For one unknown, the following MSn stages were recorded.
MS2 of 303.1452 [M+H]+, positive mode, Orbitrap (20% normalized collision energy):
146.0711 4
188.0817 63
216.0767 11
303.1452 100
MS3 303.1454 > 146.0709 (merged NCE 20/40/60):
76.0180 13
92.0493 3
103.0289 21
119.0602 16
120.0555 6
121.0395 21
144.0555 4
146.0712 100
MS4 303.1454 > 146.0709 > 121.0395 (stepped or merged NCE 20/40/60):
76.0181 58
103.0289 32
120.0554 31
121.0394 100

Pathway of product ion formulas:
C15H19N4O3+ -(C7H11NO3)-> C8H8N3+
{"formula": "C15H18N4O3", "smiles": "c1cc(C#N)cc(N2CCOC(C(=O)N3CCOCC3)C2)n1", "name": "2-[2-(morpholine-4-carbonyl)morpholin-4-yl]pyridine-4-carbonitrile"}
